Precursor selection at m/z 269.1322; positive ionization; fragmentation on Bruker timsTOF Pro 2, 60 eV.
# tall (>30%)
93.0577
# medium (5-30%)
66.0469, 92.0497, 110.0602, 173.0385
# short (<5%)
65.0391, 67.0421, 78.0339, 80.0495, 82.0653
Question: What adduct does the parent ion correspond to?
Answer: [M+H]+
Question: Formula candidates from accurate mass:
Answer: C13H20N2O2S (+1.4 ppm), C8H15F3N6O (-3.8 ppm), C15H21ClO2 (+7.1 ppm); 19 CHNOPSFCl formulas within 10 ppm
Question: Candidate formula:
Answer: C13H20N2O2S
Question: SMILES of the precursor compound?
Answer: CCC1CCCC1NS(=O)(=O)c1ccc(C)nc1
